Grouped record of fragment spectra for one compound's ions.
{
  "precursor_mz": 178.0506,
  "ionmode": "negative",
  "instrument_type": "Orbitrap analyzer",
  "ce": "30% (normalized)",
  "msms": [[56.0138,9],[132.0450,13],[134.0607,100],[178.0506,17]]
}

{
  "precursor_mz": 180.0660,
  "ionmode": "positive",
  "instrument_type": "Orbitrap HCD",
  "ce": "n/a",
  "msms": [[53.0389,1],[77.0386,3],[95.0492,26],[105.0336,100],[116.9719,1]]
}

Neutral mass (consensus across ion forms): 179.0579 from 178.0506 as [M-H]-, 179.0587 from 180.0660 as [M+H]+
1. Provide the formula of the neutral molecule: C9H9NO3
2. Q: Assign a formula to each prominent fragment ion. from the [M-H]- precursor, 134.0607 C8H8NO-; 132.0450 C8H6NO-; 56.0138 C2H2NO-
3. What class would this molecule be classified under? Benzenoids > Benzene and substituted derivatives > Benzoic acids and derivatives
4. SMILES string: c1ccc(C(=O)NCC(=O)O)cc1
5. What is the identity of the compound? Hippuric acid
